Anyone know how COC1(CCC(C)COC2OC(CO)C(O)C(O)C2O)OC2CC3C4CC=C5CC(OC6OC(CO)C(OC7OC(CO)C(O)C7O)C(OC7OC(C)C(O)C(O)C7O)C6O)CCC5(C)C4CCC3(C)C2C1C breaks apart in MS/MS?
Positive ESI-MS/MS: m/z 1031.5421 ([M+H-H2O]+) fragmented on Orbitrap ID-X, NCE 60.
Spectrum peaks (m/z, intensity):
S [>30%]: 71.049 [C4H7O+]; 81.069; 83.049 [C5H7O+]; 85.028 [C4H5O2+]; 111.044 [C6H7O2+]; 157.101; 213.164 | M [5-30%]: 69.033 [C4H5O+]; 91.054; 95.049; 105.070; 131.085
